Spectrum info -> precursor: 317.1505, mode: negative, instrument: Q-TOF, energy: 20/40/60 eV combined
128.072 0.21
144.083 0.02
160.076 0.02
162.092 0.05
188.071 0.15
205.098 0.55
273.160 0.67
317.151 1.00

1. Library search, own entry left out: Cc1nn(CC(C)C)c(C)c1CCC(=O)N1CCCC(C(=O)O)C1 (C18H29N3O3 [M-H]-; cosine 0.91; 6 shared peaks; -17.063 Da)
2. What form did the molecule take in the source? [M-H]-
3. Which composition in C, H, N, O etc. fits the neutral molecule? C17H22N2O4
4. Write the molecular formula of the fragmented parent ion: C17H21N2O4-
5. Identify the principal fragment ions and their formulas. 273.160 C16H21N2O2-, 205.098 C11H13N2O2-, 128.072 C6H10NO2-
6. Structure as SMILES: Cc1cc(C)cc(C(=O)NCC(=O)N2CC(C)C(C(=O)O)C2)c1
